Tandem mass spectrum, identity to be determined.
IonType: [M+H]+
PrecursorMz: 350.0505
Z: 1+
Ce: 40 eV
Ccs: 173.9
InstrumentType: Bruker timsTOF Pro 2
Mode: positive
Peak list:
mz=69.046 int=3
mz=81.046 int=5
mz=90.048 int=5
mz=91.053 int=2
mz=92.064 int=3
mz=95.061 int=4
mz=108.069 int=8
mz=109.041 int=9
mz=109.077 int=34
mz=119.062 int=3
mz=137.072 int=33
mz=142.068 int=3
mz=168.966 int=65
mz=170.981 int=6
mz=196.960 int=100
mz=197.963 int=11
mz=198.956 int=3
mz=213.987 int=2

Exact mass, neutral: 349.0426. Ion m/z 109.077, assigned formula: C6H9N2+. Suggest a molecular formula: C15H16BrN3O2. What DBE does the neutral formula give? 9. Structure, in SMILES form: Cc1c(Br)cccc1C(=O)NC1(c2ncc[nH]2)CCOC1.
